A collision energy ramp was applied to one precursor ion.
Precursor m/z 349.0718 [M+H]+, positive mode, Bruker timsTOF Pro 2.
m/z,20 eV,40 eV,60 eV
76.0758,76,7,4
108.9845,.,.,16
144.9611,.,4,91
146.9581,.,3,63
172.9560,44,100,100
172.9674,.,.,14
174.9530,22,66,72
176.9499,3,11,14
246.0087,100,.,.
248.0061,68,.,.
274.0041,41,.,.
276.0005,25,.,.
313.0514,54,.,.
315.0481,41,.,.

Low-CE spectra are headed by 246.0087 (C10H10Cl2NO2+); high-CE spectra are headed by 172.9560 (C7H3Cl2O+).
Formula: C14H18Cl2N2O4
Smiles: C(NC(=O)c1cc(Cl)ccc1Cl)(C(=O)NC(C)CO)C(C)O
